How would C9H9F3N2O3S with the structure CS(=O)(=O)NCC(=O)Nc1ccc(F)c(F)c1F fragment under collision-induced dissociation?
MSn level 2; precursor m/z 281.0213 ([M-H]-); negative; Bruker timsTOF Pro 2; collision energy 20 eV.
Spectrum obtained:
# ABUNDANT
154.011, 181.022, 183.037, 203.044, 281.021
# LESS ABUNDANT
78.987, 133.992, 146.023, 156.027
# LOW ABUNDANCE
63.963, 201.029, 261.014
